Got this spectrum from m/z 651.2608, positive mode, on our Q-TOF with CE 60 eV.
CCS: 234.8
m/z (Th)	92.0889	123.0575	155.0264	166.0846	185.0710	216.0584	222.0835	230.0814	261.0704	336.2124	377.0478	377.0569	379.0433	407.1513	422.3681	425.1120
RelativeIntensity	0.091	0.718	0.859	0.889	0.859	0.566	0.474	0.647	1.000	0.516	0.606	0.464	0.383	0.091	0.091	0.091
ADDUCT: [2M+H]+
NEUTRAL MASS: 325.1272
FORMULA: C12H21F2N3O3S
FRAGMENTS: 261.0704 C10H14FN2O3S+
SMILES: CCNS(=O)(=O)C1CCN(C(=O)NCC2(C(F)F)CC2)C1
